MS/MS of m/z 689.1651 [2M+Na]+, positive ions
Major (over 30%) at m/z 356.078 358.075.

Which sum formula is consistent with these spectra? C16H16ClN3O3. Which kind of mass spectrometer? Bruker timsTOF Pro 2. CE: 40 eV. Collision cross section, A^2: 241.5.
